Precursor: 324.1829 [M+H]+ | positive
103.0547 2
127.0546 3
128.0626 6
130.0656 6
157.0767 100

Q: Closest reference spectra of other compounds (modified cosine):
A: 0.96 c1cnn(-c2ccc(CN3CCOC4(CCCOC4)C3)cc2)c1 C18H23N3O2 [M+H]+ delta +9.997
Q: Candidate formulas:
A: C15H22FN5O2 (-0.4 ppm), C18H21N5O (+3.1 ppm), C10H22F5N5O (+3.6 ppm), C15H25N5OS (-7.3 ppm); 21 CHNOPSFCl formulas within 10 ppm
Q: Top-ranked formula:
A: C18H21N5O
Q: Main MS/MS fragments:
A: 157.0767 C10H9N2+, 130.0656 C9H8N+, 128.0626 C10H8+
Q: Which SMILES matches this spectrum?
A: c1cnn(CC2CN(Cc3ccc(-n4cccn4)cc3)CCO2)c1
Q: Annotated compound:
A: 2-[(1H-pyrazol-1-yl)methyl]-4-{[4-(1H-pyrazol-1-yl)phenyl]methyl}morpholine
Q: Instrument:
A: Bruker timsTOF Pro 2
Q: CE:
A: 40 eV
Q: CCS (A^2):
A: 177.2
